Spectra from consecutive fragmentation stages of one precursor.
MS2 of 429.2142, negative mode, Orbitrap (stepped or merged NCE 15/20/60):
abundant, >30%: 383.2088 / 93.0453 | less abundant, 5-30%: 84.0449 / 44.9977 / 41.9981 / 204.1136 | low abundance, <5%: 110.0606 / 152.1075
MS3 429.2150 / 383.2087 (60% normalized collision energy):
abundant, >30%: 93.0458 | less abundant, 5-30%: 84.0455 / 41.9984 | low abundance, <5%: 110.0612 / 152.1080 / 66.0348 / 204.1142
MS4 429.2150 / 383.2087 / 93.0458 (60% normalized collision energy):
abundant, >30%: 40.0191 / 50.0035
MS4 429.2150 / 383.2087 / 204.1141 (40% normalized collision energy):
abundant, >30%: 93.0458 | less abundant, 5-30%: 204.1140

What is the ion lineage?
C22H29N4O5-, minus CH2O2 gives C21H27N4O3-, minus C16H22N2O3 gives C5H5N2-
C22H29N4O5-, minus CH2O2 gives C21H27N4O3-, minus C10H13NO2 gives C11H14N3O-
Q: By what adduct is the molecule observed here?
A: [M+HCOO]-
Q: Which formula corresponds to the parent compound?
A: C21H28N4O3
Q: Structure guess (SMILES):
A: O=C(Nc1ccccn1)C1CCN(C(=O)C2CCN(C(=O)C3CC3)CC2)CC1
